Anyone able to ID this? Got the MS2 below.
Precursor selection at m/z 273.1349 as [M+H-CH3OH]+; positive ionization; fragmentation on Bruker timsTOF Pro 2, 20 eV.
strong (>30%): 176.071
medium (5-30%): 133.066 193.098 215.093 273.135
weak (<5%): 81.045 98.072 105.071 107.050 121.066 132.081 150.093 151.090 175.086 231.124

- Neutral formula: C15H20N4O3
- Report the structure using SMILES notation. COCc1ccc(C2CCCN2C(=O)NCc2cc[nH]n2)o1
- What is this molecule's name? 2-[5-(methoxymethyl)furan-2-yl]-N-[(1H-pyrazol-3-yl)methyl]pyrrolidine-1-carboxamide
